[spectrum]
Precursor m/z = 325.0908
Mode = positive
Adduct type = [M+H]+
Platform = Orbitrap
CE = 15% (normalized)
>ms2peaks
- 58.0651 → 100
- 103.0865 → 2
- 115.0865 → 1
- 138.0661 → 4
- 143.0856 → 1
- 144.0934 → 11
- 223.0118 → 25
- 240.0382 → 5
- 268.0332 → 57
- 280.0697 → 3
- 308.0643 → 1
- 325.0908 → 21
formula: C15H21BrN2O
groups: amide; primary amine; benzene ring; aryl bromide
smiles: CC(C)(N)C(=O)NCC1(Cc2cccc(Br)c2)CC1
